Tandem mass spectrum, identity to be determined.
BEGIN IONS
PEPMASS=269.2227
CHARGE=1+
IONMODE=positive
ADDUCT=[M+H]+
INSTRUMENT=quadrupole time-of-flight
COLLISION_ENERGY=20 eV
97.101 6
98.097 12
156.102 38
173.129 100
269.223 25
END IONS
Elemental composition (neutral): C15H28N2O2. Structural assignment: CC1CCCC(OCC(=O)N2CCC(N)CC2C)C1. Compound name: 1-(4-amino-2-methylpiperidin-1-yl)-2-[(3-methylcyclohexyl)oxy]ethan-1-one.
